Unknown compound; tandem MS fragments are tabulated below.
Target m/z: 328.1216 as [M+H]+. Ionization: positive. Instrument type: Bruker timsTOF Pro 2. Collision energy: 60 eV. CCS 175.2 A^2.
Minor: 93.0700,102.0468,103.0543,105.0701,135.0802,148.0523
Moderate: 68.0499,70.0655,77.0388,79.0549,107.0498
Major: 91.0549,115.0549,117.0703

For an [M+H]+ ion, the uncharged species has mass 328.1216 - 1.0073 = 327.1143 Da.
We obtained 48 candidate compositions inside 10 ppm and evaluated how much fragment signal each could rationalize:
C13H15F2N5O3 +0.1 ppm, 100%
C15H21NO5S +0.9 ppm, 100%
C18H18ClN3O +1.5 ppm, 100%
C17H18N3O2P +2.0 ppm, 100%
C19H13N5O +7.1 ppm, 100%
The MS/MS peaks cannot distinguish C15H21NO5S from C19H13N5O. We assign C15H21NO5S (+0.9 ppm error, RDBE 6).
Can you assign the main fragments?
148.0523 C9H8O2+, loss of C6H14NO3S
117.0703 C9H9+, loss of C6H13NO5S
115.0549 C9H7+, loss of C6H15NO5S
105.0701 C8H9+, loss of C7H13NO5S
102.0468 C8H6+, loss of C7H16NO5S
79.0549 C6H7+, loss of C9H15NO5S
77.0388 C6H5+, loss of C9H17NO5S; phenyl
70.0655 C4H8N+, loss of C11H14O5S; pyrrolinium (proline/pyrrolidine immonium)
68.0499 C4H6N+, loss of C11H16O5S
Which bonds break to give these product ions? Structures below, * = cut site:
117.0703 *c1ccc(C(*)(C)C)cc1
115.0549 *c1ccc(C(*)(C)C)cc1
79.0549 *c1ccc(*)cc1
77.0388 *c1ccc(*)cc1
This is 2-(4-{[(3R)-3-methoxypyrrolidin-1-yl]sulfonyl}phenyl)-2-methylpropanoic acid (C15H21NO5S): c1cc(S(=O)(=O)N2CCC(OC)C2)ccc1C(C)(C)C(=O)O
